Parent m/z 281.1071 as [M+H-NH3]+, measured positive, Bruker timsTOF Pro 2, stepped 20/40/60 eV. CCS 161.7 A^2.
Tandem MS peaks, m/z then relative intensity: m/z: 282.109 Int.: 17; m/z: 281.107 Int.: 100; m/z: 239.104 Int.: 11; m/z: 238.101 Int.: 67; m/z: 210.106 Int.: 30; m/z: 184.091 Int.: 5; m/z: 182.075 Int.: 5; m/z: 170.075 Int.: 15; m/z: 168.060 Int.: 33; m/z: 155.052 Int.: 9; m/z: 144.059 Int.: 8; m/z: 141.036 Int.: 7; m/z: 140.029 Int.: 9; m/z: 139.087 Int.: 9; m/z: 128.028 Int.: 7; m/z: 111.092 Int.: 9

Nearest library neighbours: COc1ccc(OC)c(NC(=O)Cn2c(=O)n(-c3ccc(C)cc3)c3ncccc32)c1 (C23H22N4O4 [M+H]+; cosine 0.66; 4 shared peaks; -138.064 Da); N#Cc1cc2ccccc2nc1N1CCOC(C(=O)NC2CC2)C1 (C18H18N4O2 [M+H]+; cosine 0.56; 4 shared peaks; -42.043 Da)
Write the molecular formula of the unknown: C12H19N5O2S
Suggested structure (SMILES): NC(=O)NC(=O)C(C)Sc1nnc(C(C)C)n1C1CC1
Exam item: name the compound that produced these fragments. (2-{[4-cyclopropyl-5-(propan-2-yl)-4H-1,2,4-triazol-3-yl]sulfanyl}propanoyl)urea
